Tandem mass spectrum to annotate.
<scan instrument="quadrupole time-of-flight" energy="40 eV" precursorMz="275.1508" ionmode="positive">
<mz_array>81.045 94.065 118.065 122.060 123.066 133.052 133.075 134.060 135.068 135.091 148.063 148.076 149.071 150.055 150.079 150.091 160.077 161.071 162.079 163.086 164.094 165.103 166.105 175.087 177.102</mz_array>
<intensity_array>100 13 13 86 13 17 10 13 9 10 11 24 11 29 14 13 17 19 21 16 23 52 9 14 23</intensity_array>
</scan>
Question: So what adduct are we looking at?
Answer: [M+H]+
Question: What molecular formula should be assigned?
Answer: C14H18N4O2
Question: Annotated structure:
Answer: COc1ccc(C2OCCC2NCc2cc[nH]n2)cn1
